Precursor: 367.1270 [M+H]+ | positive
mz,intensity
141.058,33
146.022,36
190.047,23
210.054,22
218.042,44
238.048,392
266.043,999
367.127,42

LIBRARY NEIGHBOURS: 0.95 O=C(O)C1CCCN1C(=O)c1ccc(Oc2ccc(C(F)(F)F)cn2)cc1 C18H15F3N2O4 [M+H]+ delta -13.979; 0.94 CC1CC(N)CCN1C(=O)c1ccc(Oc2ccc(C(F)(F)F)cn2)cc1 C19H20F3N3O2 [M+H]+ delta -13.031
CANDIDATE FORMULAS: C18H17F3N2O3 (+1.6 ppm), C10H21F3N4O5S (+3.4 ppm), C16H14F4N6 (-5.1 ppm); 117 CHNOPSFCl formulas within 10 ppm
FORMULA: C18H17F3N2O3
GROUPS: amide, benzene ring, pyridine, trifluoromethyl
SMILES: O=C(NC1CCOCC1)c1ccc(Oc2ccc(C(F)(F)F)cn2)cc1
INSTRUMENT: Bruker timsTOF Pro 2
COLLISION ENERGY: stepped 20/40/60 eV
CCS: 190.6
